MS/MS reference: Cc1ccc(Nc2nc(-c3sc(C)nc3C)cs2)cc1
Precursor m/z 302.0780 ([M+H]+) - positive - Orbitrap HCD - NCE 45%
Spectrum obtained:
intense: 112.0211 [C5H6NS+], 128.9822, 302.0781 [C15H16N3S2+]. moderate: 62.0181, 106.0647 [C7H8N+], 133.0756, 143.9932, 261.0513.
